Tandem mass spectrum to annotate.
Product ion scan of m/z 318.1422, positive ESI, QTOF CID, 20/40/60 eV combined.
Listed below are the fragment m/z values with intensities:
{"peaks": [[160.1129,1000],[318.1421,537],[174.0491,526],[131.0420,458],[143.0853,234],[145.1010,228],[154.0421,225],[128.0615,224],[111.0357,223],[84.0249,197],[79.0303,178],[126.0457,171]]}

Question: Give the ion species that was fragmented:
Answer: [M+H]+
Question: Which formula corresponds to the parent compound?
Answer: C17H17F2N3O
Question: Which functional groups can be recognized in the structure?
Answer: amide, benzene ring, pyrimidine
Question: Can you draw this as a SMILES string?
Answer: Cc1ccc2c(c1)C(NC(=O)c1cc(C(F)F)ncn1)CCC2
